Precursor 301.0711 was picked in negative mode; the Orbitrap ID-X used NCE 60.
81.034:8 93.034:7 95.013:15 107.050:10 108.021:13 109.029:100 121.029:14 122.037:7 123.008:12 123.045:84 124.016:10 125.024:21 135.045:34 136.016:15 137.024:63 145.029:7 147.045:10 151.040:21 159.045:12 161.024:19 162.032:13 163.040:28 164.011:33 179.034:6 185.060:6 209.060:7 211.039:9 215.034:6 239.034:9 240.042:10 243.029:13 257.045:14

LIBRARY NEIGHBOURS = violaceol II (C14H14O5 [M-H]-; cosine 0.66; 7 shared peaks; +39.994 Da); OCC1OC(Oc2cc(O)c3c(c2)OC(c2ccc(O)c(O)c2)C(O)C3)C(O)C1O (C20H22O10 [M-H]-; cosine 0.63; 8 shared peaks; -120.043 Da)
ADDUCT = [M-H]-
CANDIDATE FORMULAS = C9H17ClF2N4OS (+1.4 ppm), C16H14O6 (-2.2 ppm), C9H11FN6O5 (+2.9 ppm), C7H16F2N6OS2 (-3.7 ppm); 27 CHNOPSFCl formulas within 5 ppm
FORMULA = C16H14O6
FRAGMENTS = 164.011 C8H4O4-, 137.024 C7H5O3-, 135.045 C8H7O2-, 123.045 C7H7O2-, 109.029 C6H5O2-
SMILES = Oc1cc2c(cc1O)C1c3ccc(O)c(O)c3OCC1(O)C2
NAME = Hematoxylin
MAIN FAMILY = Fabaceae
